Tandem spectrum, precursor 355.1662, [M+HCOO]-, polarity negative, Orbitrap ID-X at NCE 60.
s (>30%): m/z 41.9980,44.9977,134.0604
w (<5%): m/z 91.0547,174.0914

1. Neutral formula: C19H22N2O2
2. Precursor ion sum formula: C20H23N2O4-
3. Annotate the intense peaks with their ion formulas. 41.9980 CNO-
4. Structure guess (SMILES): Cc1ccccc1C(=O)NCC(C)NC(=O)c1ccccc1C
5. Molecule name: 2-methyl-N-{1-methyl-2-[(2-methylbenzoyl)amino]ethyl}benzamide
